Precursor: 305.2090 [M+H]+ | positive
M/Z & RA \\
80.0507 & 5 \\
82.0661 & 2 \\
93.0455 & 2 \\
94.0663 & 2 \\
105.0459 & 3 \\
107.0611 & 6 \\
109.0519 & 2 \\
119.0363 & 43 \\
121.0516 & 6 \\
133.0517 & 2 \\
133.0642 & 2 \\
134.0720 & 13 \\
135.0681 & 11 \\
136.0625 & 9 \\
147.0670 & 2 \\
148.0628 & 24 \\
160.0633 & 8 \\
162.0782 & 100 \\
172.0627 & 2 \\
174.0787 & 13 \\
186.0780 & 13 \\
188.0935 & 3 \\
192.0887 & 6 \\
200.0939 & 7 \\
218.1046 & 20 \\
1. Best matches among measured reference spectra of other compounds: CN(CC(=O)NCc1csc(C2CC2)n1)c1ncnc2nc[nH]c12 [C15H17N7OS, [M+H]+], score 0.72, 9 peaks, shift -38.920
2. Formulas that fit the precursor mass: C17H27F3O (+1.1 ppm), C15H24N6O (+1.9 ppm), C13H29N4O2P (-3.6 ppm), C17H30F2S (-6.3 ppm), C17H33ClS (+8.5 ppm); 13 CHNOPSFCl formulas within 10 ppm
3. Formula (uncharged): C15H24N6O
4. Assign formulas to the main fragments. 218.1046 C10H12N5O+, 200.0939 C10H10N5+, 186.0780 C9H8N5+, 174.0787 C8H8N5+, 162.0782 C7H8N5+, 160.0633 C7H6N5+, 148.0628 C6H6N5+, 119.0363 C5H3N4+
5. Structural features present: alcohol, tertiary amine, piperazine, pyrazole, pyrimidine
6. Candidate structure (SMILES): c12ncnc(N3CCN(C)C(CO)C3)c1cnn2C(C)(C)C
7. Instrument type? Bruker timsTOF Pro 2
8. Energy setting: 60 eV
9. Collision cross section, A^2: 173.8
